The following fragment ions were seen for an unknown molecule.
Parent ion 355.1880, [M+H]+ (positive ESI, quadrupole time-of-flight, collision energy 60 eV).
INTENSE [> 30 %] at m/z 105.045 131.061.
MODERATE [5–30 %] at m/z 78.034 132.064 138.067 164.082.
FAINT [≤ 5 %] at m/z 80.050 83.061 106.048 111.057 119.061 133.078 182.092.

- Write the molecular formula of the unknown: C18H22N6O2
- In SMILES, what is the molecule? c1(=O)c(NCC2CN(Cc3cn4ccccc4n3)CCO2)nccn1C
